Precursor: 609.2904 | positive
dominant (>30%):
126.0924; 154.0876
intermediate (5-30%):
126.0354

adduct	[2M+H]+
neutral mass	304.1423
formula	C16H20N2O4
fragments	154.0876 C8H12NO2+, 126.0924 C7H12NO+, 126.0354 C9H4N+
smiles	Cc1cc(NC(=O)CN2CCCCCC2=O)cc(C(=O)O)c1
name	3-methyl-5-[2-(2-oxoazepan-1-yl)acetamido]benzoic acid
instrument	Bruker timsTOF Pro 2
collision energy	60 eV
ccs	236.1
